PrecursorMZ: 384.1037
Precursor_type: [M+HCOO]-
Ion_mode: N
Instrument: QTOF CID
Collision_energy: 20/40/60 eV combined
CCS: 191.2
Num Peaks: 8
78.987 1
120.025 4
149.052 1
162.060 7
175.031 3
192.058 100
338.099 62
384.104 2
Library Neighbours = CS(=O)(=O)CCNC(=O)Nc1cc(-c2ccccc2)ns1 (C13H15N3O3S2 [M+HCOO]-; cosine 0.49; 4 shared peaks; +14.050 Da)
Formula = C15H18FN3O3S
Fragments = 338.099 C15H17FN3O3S-; 192.058 C9H7FN3O-; 175.031 C9H4FN2O-; 162.060 C6H12NO2S-; 120.025 C7H3FN-
Name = 1-[(4-cyano-3-fluorophenyl)methyl]-3-(6-methyl-1,1-dioxo-1lambda6-thian-3-yl)urea
Smiles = CC1CCC(NC(=O)NCc2ccc(C#N)c(F)c2)CS1(=O)=O
